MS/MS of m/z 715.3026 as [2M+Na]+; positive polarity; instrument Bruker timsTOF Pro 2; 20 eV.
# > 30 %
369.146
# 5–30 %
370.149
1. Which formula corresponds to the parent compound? C18H23ClN4O
